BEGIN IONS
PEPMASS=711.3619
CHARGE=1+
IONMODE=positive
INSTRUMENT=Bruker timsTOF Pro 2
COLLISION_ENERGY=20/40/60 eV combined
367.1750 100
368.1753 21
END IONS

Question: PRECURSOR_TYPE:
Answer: [2M+Na]+
Question: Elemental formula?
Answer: C18H24N4O3
Question: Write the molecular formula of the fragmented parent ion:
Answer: C36H48N8NaO6+
Question: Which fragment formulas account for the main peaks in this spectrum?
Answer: 367.1750 C18H24N4NaO3+
